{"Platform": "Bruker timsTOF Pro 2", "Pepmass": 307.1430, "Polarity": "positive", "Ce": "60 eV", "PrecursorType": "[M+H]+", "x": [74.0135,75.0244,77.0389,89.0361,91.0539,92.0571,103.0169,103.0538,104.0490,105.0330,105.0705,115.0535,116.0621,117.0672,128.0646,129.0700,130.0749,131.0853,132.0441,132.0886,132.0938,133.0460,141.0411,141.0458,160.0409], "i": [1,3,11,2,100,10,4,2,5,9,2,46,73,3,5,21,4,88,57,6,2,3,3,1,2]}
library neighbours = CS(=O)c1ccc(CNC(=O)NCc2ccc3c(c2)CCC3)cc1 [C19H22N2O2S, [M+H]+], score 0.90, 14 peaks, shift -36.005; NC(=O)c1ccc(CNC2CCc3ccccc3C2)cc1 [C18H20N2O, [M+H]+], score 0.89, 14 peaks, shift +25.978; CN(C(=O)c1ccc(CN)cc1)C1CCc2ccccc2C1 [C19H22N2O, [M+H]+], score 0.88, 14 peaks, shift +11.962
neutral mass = 306.1368
formula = C19H18N2O2
fragments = 132.0441 C8H6NO+; 131.0853 C10H11+; 116.0621 C9H8+; 115.0535 C9H7+; 91.0539 C7H7+
smiles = Cc1ccc2c(c1)CCC2NC(=O)c1cccc2c1CNC2=O
name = N-(5-methyl-2,3-dihydro-1H-inden-1-yl)-1-oxo-2,3-dihydro-1H-isoindole-4-carboxamide
